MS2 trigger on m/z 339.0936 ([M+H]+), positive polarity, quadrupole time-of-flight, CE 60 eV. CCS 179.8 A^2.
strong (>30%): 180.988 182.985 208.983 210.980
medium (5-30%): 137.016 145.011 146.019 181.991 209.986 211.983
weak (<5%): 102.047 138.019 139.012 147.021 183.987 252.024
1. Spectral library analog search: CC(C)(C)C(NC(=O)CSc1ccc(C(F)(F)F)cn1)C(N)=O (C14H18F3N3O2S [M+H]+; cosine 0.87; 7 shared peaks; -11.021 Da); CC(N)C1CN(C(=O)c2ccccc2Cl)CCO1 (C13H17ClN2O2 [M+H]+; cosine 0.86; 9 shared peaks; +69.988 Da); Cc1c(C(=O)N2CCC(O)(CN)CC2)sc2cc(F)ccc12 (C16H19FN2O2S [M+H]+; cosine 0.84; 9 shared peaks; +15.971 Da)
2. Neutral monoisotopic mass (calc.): 338.0856
3. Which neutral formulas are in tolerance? C16H19ClN2O2S (+2.2 ppm), C13H17ClF2N2O4 (+5.4 ppm), C8H18Cl2F2N6O2 (+8.0 ppm); 103 CHNOPSFCl formulas within 10 ppm
4. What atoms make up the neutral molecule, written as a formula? C16H19ClN2O2S
5. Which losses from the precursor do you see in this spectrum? C4H9NO (morpholine) to 252.024
6. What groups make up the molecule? amide; tertiary amine; benzene ring; morpholine; thiophene; aryl chloride
7. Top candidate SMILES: Cc1ccc2c(Cl)c(C(=O)NCCN3CCOCC3)sc2c1
